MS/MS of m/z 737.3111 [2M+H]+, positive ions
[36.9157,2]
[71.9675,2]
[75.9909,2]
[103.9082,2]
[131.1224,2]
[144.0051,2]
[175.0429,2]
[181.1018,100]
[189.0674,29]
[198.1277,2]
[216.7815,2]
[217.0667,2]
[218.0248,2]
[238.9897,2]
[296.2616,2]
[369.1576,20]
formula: C24H20N2O2
groups: amide; benzene ring; pyridine
smiles: CC(NC(=O)c1cc2ccccc2c(=O)[nH]1)c1ccc(-c2ccccc2)cc1
name: N-(1-{[1,1'-biphenyl]-4-yl}ethyl)-1-oxo-1,2-dihydroisoquinoline-3-carboxamide
instrument: Bruker timsTOF Pro 2
collision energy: stepped 20/40/60 eV
ccs: 280.2
